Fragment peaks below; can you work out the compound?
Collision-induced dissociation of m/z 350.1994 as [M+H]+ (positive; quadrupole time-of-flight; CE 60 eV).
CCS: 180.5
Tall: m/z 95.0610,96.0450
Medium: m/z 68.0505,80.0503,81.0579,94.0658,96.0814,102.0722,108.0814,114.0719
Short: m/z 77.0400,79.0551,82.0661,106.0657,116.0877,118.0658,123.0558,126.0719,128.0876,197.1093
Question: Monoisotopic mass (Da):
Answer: 349.1914
Question: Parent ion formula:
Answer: C17H25FN5O2+
Question: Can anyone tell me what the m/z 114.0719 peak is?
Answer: C6H9FN+
Question: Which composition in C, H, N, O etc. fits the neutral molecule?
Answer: C17H24FN5O2
Question: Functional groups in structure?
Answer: amide, tertiary amine, pyrrolidine, pyrazole
Question: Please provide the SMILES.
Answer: Cc1cc(CN2CC(F)CC2CN(C)C(=O)Cc2cnn(C)c2)on1
